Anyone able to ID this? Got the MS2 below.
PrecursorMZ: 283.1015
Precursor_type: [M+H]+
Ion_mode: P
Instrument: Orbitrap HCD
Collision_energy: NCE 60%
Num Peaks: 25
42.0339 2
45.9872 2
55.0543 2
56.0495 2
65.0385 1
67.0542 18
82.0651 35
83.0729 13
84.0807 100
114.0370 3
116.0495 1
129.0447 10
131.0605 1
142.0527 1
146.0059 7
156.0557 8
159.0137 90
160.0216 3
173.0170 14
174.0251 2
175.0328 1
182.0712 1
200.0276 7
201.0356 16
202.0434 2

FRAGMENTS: 201.0356 C10H7N3S+, 159.0137 C9H5NS+, 84.0807 C5H10N+, 82.0651 C5H8N+, 67.0542 C5H7+
FORMULA: C15H14N4S
RDBE: 11
SMILES: N#Cc1ccc(-c2csc(NN=C3CCCC3)n2)cc1
NAME: Remodelin
